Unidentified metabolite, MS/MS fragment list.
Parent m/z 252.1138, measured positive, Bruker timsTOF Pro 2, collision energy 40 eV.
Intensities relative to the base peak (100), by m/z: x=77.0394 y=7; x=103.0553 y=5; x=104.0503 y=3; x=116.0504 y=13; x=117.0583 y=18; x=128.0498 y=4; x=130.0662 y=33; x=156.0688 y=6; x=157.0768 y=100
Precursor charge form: [M+H]+
What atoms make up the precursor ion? C15H14N3O+
Fragment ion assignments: 157.0768 C10H9N2+, 156.0688 C10H8N2+, 128.0498 C9H6N+, 77.0394 C6H5+
State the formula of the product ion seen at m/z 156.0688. C10H8N2+
Neutral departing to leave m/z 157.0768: C5H5NO
Identify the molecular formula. C15H13N3O
Can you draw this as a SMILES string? O=c1ccccn1Cc1ccn(-c2ccccc2)n1
